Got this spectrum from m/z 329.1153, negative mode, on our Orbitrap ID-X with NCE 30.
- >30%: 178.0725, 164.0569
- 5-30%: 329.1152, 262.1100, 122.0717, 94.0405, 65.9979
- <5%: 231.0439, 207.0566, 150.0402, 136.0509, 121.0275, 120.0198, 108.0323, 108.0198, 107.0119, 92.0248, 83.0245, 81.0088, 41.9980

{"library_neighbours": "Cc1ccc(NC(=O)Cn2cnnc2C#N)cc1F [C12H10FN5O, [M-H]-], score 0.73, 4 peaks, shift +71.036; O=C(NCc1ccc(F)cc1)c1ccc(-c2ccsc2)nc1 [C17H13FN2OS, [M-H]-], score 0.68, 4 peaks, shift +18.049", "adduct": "[M-H]-", "candidate_formulas": "C10H15F5N6O (-0.5 ppm), C16H23ClO5 (-2.5 ppm), C15H23FN2OS2 (-3.1 ppm), C15H15FN6O2 (-4.5 ppm); 28 CHNOPSFCl formulas within 5 ppm", "formula": "C15H15FN6O2", "fragments": "178.0725 C7H8N5O-; 164.0569 C6H6N5O-", "smiles": "CCn1nnc2c(=O)n(CC(=O)NCc3ccc(F)cc3)cnc21"}
